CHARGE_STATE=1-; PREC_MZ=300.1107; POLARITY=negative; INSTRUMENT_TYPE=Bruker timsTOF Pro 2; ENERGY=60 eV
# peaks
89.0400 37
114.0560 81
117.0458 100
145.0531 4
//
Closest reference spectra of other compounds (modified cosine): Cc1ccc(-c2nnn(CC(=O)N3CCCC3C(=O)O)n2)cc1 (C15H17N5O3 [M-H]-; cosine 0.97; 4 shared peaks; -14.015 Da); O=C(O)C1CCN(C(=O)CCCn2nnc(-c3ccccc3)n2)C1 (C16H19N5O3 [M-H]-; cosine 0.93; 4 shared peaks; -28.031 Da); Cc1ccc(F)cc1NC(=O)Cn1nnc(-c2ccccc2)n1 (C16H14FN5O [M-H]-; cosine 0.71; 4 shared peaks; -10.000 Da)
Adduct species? [M-H]-
What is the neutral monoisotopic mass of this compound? 301.1175
Deduce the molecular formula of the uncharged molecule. C14H15N5O3
Determine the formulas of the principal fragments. 145.0531 C7H5N4-, 114.0560 C5H8NO2-
Give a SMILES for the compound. C(=O)(O)C1CCCN1C(=O)Cn1nnc(-c2ccccc2)n1
Which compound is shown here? (2R)-1-[2-(5-phenyl-2H-1,2,3,4-tetrazol-2-yl)acetyl]pyrrolidine-2-carboxylic acid
